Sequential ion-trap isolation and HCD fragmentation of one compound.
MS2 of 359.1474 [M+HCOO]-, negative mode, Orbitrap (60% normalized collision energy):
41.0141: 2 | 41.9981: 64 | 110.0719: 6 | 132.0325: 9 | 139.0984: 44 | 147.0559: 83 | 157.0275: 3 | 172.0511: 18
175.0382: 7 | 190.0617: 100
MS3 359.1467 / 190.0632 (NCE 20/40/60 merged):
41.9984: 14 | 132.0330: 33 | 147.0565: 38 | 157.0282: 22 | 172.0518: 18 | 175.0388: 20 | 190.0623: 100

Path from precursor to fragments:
C16H19N6O4-, minus C7H11N3O2 gives C9H8N3O2-
Which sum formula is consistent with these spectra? C15H18N6O2. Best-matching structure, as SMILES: CC(C)c1n[nH]c(CNC(=O)c2ccc3[nH]c(=O)n(C)c3c2)n1.
